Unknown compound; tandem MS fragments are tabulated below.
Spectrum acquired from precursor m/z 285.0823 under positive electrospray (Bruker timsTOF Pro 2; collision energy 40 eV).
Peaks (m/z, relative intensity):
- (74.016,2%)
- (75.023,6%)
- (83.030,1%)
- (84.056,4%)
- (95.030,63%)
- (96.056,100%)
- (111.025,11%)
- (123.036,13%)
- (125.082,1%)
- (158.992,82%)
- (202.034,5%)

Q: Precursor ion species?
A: [M+H]+
Q: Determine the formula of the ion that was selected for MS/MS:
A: C11H14FN4O2S+
Q: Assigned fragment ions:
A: 158.992 C6H4FO2S+, 96.056 C4H6N3+, 95.030 C6H4F+
Q: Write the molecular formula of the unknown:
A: C11H13FN4O2S
Q: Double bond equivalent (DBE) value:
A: 7
Q: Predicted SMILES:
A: CN(Cc1ncnn1C)S(=O)(=O)c1ccccc1F
